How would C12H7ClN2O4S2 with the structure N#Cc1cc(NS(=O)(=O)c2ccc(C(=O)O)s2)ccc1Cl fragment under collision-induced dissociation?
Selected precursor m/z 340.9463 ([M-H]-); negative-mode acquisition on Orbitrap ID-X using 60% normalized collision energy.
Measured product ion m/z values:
**high (>30%)** 82.9956 96.9986 98.9905 135.9954 149.9984 151.0062
**mid (5-30%)** 56.9799 70.9956 126.9854 148.9906 170.0063 175.0063 199.0062 201.0218 205.9830 232.9938
